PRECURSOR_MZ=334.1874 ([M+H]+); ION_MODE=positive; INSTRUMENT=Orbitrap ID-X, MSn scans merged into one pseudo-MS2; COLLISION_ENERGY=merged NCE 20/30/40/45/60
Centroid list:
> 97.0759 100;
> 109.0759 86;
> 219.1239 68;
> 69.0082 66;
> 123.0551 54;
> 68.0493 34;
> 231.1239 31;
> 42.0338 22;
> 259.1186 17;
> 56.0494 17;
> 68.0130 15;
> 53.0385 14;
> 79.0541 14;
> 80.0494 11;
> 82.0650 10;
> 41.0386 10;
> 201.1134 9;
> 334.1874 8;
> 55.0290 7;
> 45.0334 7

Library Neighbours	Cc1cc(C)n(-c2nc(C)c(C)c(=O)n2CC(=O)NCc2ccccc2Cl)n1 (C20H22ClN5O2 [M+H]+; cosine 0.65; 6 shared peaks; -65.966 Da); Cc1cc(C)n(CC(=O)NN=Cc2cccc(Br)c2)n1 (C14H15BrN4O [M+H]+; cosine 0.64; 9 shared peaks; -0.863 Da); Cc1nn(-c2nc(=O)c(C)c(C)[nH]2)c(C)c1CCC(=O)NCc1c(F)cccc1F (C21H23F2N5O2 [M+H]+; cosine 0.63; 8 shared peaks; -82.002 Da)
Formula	C16H23N5O3
Precursor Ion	C16H24N5O3+
Smiles	O(C)CCNC(=O)Cn1c(-n2nc(C)cc2C)nc(CC)cc1=O
Name	2-(2-(3,5-dimethyl-1H-pyrazol-1-yl)-4-ethyl-6-oxopyrimidin-1(6H)-yl)-N-(2-methoxyethyl)acetamide
